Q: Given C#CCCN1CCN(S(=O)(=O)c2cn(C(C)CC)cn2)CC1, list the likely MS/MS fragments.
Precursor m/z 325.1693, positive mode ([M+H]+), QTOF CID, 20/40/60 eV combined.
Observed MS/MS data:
70.065:0.07 = C4H8N+
81.045:0.02 = C4H5N2+
84.068:0.03 = C4H8N2+
94.066:0.04 = C6H8N+
97.077:0.06 = C5H9N2+
98.084:0.04 = C5H10N2+
99.092:0.60 = C5H11N2+
108.081:0.04 = C7H10N+
130.991:0.04 = C3H3N2O2S+
137.108:0.08 = C8H13N2+
187.054:0.02
201.070:0.09 = C8H13N2O2S+
229.075:0.04 = C8H13N4O2S+
269.107:0.04 = C11H17N4O2S+
285.138:0.06 = C12H21N4O2S+
325.170:1.00 = C15H25N4O2S+
